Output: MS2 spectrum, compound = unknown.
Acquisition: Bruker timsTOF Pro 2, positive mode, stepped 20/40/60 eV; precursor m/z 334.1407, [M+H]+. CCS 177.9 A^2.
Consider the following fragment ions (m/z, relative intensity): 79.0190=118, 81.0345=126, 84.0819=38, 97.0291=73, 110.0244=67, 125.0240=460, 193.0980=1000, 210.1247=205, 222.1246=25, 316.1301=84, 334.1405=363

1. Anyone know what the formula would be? C16H19N3O5
2. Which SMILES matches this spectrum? Cc1nc(C(C)(C)C)[nH]c(=O)c1C(=O)NCc1ccc(C(=O)O)o1
